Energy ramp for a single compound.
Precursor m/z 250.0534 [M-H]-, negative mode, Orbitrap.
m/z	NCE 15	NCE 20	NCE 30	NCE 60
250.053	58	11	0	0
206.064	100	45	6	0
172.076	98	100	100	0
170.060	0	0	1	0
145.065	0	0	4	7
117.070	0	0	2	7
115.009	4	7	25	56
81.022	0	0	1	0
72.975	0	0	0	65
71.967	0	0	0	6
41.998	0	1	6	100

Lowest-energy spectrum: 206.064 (C11H12NOS-) on top. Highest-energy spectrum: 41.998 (CNO-) on top.
1. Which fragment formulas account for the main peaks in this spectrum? 206.064 C11H12NOS-; 172.076 C11H10NO-; 115.009 C4H5NOS-; 72.975 C2HOS-; 41.998 CNO-
2. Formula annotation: C12H13NO3S
3. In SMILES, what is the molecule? O=C(O)C1CSC(Cc2ccccc2)C(=O)N1
4. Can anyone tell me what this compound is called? 6-benzyl-5-oxothiomorpholine-3-carboxylic acid
